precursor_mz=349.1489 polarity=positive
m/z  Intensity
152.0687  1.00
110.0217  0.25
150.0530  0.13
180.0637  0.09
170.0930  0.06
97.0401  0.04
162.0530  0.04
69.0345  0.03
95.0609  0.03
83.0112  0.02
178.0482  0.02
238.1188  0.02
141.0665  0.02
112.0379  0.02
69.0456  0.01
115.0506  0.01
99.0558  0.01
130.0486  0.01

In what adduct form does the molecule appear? [M+H]+. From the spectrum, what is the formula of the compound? C14H19F3N4O3. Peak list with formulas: 152.0687 C6H9F3N+; 150.0530 C6H7F3N+; 110.0217 C3H3F3N+. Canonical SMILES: Cc1noc(COC2CN(C(=O)C3CCN(CC(F)(F)F)C3)C2)n1. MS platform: Bruker timsTOF Pro 2. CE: 40 eV. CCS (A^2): 177.2.
